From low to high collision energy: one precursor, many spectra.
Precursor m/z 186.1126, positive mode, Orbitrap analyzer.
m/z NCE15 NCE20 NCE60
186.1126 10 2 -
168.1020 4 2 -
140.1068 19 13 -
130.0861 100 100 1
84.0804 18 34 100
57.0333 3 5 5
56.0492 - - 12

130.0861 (C6H12NO2+) is most intense at low collision energy but is overtaken by 84.0804 (C5H10N+) at high collision energy.
1. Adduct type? [M+H]+
2. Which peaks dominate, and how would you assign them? 140.1068 C8H14NO+, 130.0861 C6H12NO2+, 84.0804 C5H10N+, 56.0492 C3H6N+
3. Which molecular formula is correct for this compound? C9H15NO3
4. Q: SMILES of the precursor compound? CCC(=O)N1CCCCC1C(=O)O
5. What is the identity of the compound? 1-propanoylpiperidine-2-carboxylic acid
